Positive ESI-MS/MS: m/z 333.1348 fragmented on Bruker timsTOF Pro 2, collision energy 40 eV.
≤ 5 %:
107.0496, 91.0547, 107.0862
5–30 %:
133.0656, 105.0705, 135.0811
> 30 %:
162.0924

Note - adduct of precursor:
[M+H]+
Which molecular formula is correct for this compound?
C19H16N4O2
What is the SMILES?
N#Cc1ccc(-c2nnc(CN3CCOc4ccccc4C3)o2)cc1
